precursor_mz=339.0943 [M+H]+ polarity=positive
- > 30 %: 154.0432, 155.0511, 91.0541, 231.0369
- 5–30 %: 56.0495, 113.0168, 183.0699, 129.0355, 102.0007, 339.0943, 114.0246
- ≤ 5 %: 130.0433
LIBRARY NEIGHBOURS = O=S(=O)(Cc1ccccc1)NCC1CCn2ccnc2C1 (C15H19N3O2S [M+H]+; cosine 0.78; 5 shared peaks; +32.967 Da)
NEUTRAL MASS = 338.0871
CANDIDATE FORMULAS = C14H18N4O2S2 (-0.3 ppm), C9H21F2N2O5PS (-2.0 ppm), C10H18ClF3N2O5 (+4.1 ppm); 53 CHNOPSFCl formulas within 5 ppm
FORMULA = C14H18N4O2S2
FRAGMENTS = 155.0511 C6H9N3S+; 154.0432 C6H8N3S+; 91.0541 C7H7+
SMILES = Cc1nsc(N(C)C2CN(S(=O)(=O)Cc3ccccc3)C2)n1
INSTRUMENT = Orbitrap ID-X
COLLISION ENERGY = NCE 45
